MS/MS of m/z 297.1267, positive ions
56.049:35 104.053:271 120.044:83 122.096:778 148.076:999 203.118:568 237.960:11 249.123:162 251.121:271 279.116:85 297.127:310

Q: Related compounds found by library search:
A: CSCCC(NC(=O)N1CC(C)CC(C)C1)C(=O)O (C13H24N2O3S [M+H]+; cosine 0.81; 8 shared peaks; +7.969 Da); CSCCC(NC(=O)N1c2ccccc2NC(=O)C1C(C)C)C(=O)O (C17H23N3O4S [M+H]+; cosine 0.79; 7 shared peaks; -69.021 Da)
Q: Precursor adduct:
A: [M+H]+
Q: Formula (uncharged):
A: C14H20N2O3S
Q: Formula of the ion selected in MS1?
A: C14H21N2O3S+
Q: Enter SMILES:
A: CCN(C(=O)NC(CCSC)C(=O)O)c1ccccc1
Q: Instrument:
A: Orbitrap ID-X
Q: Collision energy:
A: 15% (normalized)
